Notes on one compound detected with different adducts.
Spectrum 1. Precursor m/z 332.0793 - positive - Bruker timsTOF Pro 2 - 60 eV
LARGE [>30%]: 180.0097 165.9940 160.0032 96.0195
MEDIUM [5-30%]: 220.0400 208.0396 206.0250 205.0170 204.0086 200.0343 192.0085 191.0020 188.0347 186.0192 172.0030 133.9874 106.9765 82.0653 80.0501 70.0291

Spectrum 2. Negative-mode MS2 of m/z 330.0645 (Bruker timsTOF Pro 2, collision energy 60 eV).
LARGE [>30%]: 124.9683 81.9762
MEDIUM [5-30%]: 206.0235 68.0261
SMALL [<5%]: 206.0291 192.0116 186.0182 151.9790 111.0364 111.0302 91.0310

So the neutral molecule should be 331.0720 from 332.0793 as [M+H]+, 331.0718 from 330.0645 as [M-H]-.
Q: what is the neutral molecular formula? C12H12F3N5OS. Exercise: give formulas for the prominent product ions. from the [M+H]+ precursor, 204.0086 C8H5F3NS+, 180.0097 C6H5F3NS+, 165.9940 C5H3F3NS+, 160.0032 C6H4F2NS+, 96.0195 C3H2N3O+. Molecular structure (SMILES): O=C(c1c[nH]nn1)N1CCCC(c2nc(C(F)(F)F)cs2)C1.
